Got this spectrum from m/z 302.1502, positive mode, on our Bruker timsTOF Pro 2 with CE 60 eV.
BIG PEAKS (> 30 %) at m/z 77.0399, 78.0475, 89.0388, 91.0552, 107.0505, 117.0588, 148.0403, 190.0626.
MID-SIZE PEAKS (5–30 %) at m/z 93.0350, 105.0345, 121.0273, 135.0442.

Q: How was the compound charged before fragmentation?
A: [M+H]+
Q: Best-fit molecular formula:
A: C16H19N3O3
Q: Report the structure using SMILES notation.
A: COC1CCC(OC(=O)c2ccc(-n3ccnn3)cc2)CC1
